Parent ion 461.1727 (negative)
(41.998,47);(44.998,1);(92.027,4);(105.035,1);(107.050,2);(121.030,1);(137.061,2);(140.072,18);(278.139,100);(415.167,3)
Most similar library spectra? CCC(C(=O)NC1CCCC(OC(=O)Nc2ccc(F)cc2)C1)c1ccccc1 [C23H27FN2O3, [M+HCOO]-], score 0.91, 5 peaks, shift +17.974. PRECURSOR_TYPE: [M+HCOO]-. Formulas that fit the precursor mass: C15H33N2O7PS (-0.3 ppm), C22H25FN2O5 (-0.6 ppm), C16H26FN6O4P (+1.9 ppm); 68 CHNOPSFCl formulas within 5 ppm. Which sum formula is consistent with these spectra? C22H25FN2O5. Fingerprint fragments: 41.998 = cyanate. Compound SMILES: O=C(Nc1ccc(F)cc1)OC1CCCC(NC(=O)c2ccc(OC)cc2OC)C1. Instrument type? Orbitrap ID-X, MSn scans merged into one pseudo-MS2. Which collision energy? NCE 15/20/40/60 merged.
